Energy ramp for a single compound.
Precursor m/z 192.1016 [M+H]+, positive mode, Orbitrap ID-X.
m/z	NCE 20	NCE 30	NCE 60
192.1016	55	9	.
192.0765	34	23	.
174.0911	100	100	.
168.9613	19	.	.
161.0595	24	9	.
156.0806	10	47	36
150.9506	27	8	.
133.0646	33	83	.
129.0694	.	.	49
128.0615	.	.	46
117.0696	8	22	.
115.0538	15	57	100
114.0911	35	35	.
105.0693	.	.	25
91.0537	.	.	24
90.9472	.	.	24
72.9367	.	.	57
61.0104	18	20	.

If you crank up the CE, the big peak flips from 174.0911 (C11H12NO+) to 115.0538 (C9H7+).
{"formula": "C11H13NO2", "class": "Organic acids and derivatives / Carboxylic acids and derivatives", "smiles": "CNC1(C(=O)O)CCc2ccccc21"}
